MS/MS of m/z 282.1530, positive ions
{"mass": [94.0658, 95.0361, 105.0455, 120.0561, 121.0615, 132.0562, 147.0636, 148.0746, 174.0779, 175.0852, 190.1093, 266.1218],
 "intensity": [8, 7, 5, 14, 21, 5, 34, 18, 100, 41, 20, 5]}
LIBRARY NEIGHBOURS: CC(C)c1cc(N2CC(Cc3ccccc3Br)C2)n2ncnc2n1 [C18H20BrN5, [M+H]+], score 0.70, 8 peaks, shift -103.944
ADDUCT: [M+H]+
NEUTRAL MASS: 281.1452
CANDIDATE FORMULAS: C8H23N7S2 (+0.3 ppm), C13H17F2N5 (+1.9 ppm), C15H23NO2S (+2.8 ppm), C12H21F2NO4 (+6.6 ppm), C8H20FN7OS (+8.2 ppm); 12 CHNOPSFCl formulas within 10 ppm
FORMULA: C13H17F2N5
FRAGMENTS: 266.1218 C12H14F2N5+, 190.1093 C9H12N5+, 175.0852 C8H9N5+, 174.0779 C8H8N5+, 148.0746 C7H8N4+, 132.0562 C7H6N3+
GROUPS: pyrimidine
SMILES: CC(C)c1cc(N2CC(CC(F)F)C2)n2ncnc2n1
NAME: 3-(2,2-difluoroethyl)-1-[5-(propan-2-yl)-[1,2,4]triazolo[1,5-a]pyrimidin-7-yl]azetidine
INSTRUMENT: Bruker timsTOF Pro 2
COLLISION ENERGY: 60 eV
CCS: 166.3
